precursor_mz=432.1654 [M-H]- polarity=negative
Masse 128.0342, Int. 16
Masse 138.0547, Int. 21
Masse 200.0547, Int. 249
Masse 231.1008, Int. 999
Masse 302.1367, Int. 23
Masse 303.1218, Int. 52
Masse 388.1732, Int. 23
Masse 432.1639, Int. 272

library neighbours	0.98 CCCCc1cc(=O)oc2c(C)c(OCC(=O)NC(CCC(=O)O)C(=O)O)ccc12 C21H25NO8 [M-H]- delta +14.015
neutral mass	433.1737
formula	C22H27NO8
class	Organic acids and derivatives > Carboxylic acids and derivatives
groups	carboxylic acid, amide, benzene ring
smiles	CCCCc1cc(=O)oc2c(C)c(OC(C)C(=O)NC(CCC(=O)O)C(=O)O)ccc12
name	EiM07-16994
instrument	Orbitrap ID-X
collision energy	20% (normalized)
